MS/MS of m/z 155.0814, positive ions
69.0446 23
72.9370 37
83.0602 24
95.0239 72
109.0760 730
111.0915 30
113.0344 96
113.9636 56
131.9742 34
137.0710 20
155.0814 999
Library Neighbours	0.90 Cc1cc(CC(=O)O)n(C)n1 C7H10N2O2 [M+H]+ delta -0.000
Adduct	[M+H]+
Neutral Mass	154.0742
Candidate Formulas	C7H10N2O2 (-0.7 ppm)
Formula	C7H10N2O2
Smiles	Cc1n[nH]c(C)c1CC(=O)O
Instrument	Orbitrap ID-X
Collision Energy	NCE 20
